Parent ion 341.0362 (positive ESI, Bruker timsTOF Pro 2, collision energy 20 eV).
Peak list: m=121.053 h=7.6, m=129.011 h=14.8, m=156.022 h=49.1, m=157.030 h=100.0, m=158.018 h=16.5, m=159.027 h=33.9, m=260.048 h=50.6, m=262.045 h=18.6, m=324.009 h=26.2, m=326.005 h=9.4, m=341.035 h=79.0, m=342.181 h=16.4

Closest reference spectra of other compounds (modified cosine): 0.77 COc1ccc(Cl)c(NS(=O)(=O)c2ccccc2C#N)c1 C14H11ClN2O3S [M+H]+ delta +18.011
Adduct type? [M+H]+
Formula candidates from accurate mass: C7H19Cl2N4O3PS (-1.0 ppm), C14H13ClN2O4S (+1.4 ppm), C10H11F2N2O7P (+5.1 ppm), C20H8ClF3 (+6.6 ppm); 135 CHNOPSFCl formulas within 10 ppm
MolecularFormula: C14H13ClN2O4S
Interpreted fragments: 324.009 C14H11ClNO4S+, 156.022 C7H7ClNO+
Neutral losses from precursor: H3N (ammonia) to 324.009
Elucidated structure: COc1ccc(Cl)c(NS(=O)(=O)c2ccc(C(N)=O)cc2)c1
